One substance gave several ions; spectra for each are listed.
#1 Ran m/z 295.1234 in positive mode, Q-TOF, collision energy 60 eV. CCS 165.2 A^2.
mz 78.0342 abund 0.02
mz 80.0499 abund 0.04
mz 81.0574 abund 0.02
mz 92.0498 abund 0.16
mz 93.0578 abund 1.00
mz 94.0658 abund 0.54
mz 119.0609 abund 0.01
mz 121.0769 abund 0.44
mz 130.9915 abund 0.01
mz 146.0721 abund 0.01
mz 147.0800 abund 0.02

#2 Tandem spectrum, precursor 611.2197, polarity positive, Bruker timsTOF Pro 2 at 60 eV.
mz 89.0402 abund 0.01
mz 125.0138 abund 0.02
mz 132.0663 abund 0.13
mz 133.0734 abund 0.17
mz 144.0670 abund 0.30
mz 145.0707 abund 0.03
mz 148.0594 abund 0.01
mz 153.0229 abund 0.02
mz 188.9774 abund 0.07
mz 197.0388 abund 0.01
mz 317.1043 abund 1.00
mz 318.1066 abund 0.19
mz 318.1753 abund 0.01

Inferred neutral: 294.1161 from 295.1234 as [M+H]+; 294.1152 from 611.2197 as [2M+Na]+
{"formula": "C13H18N4O2S", "fragments": "from the [M+H]+ precursor, 121.0769 C7H9N2+; 94.0658 C6H8N+; 93.0578 C6H7N+; 92.0498 C6H6N+; 80.0499 C5H6N+", "smiles": "c1(N(C)S(=O)(=O)c2cn(C(C)C)cn2)cccc(C)n1", "name": "N-methyl-N-(6-methylpyridin-2-yl)-1-(propan-2-yl)-1H-imidazole-4-sulfonamide"}
